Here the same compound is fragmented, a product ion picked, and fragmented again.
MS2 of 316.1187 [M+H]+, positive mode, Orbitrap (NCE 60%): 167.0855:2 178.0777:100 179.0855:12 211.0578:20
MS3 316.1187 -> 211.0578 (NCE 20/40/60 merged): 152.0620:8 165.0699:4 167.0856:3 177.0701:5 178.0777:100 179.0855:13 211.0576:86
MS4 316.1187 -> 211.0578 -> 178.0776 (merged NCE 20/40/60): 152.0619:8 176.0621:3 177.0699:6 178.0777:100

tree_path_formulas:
C18H22NS2+ -(C4H11NS)-> C14H11S+ -(HS)-> C14H10+
Formula	C18H21NS2
Smiles	CN(C)CCSC1c2ccccc2CSc2ccccc21
